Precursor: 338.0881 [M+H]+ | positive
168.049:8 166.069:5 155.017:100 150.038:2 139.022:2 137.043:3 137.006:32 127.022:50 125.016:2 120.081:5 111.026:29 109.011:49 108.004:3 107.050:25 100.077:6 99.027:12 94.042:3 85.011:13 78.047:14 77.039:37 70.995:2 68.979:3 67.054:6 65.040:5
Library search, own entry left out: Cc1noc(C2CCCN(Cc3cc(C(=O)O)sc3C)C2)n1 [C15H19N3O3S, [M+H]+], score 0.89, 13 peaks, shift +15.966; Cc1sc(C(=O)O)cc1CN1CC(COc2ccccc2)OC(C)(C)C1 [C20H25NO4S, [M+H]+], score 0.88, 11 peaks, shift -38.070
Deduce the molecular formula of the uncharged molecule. C16H19NO3S2
Which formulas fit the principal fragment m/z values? 155.017 C7H7O2S+, 137.006 C7H5OS+, 127.022 C6H7OS+, 109.011 C6H5S+, 77.039 C6H5+
Is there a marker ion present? 77.039 = phenyl
Index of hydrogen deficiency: 8
Give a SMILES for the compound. Cc1sc(C(=O)O)cc1CN(C)Cc1ccc(S(C)=O)cc1
Which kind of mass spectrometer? Bruker timsTOF Pro 2
Energy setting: 60 eV
CCS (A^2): 184.8
